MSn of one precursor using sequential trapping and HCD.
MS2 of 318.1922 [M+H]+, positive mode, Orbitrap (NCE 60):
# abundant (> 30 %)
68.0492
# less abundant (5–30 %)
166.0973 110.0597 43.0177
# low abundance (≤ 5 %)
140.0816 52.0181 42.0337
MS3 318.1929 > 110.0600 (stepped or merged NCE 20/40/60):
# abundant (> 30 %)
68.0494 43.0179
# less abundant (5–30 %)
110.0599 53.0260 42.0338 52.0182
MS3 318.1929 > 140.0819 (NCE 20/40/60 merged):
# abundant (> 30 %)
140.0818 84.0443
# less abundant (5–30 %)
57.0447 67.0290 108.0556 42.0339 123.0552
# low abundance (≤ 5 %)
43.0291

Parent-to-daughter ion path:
C16H24N5O2+ -(C10H16N4O)-> C6H8NO+
C16H24N5O2+ -(C10H14N2O)-> C6H10N3O+
{"formula": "C16H23N5O2", "smiles": "COc1cc(C)nc(N2CCN(Cc3c(C)noc3C)CC2)n1"}
